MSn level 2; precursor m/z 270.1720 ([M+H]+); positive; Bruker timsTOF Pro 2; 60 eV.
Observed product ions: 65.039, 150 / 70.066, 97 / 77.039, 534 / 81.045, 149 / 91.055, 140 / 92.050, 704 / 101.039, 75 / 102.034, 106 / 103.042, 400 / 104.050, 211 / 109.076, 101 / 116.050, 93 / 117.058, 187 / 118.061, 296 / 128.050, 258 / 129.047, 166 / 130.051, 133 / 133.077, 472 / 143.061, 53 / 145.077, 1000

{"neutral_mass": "269.1640", "precursor_ion": "C15H20N5+", "fragments": "145.077 C9H9N2+, 133.077 C8H9N2+, 128.050 C9H6N+, 92.050 C6H6N+, 77.039 C6H5+", "diagnostic_ions": "77.039 = phenyl", "formula": "C15H19N5", "rdbe": "9", "groups": "secondary amine, benzene ring, imidazole, pyrazole", "smiles": "c1cccc2nc(CNC(C)Cn3cccn3)n(C)c12"}
